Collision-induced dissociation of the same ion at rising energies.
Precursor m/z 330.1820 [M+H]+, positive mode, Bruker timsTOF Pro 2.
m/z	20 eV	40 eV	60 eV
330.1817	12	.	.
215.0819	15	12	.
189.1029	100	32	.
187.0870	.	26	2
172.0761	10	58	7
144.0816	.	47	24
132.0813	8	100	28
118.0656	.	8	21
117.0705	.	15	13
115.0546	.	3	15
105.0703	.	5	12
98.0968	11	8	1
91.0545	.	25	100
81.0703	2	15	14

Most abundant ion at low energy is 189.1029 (C11H13N2O+); at high energy it is 91.0545 (C7H7+).
Q: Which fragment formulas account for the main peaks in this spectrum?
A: 215.0819 C12H11N2O2+, 189.1029 C11H13N2O+, 187.0870 C11H11N2O+, 172.0761 C11H10NO+, 144.0816 C10H10N+, 132.0813 C9H10N+, 118.0656 C8H8N+, 98.0968 C6H12N+
Q: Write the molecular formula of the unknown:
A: C18H23N3O3
Q: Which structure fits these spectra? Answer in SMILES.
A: Cc1ccc(-c2cc(CNC(=O)NC3CCC(O)CC3)on2)cc1
Q: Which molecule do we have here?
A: 1-(4-hydroxycyclohexyl)-3-{[3-(4-methylphenyl)-1,2-oxazol-5-yl]methyl}urea
